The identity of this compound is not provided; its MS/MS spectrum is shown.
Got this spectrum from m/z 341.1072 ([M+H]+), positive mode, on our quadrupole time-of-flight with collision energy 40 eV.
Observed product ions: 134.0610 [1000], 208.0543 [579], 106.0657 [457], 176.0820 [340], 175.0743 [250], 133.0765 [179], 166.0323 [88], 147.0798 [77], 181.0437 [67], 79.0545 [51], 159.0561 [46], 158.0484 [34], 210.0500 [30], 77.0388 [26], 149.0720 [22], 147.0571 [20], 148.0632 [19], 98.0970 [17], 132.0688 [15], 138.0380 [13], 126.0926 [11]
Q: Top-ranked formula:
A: C17H16N4O2S
Q: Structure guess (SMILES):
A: COc1ccc(-c2nsc(NC(=O)c3ccc(C)nc3C)n2)cc1
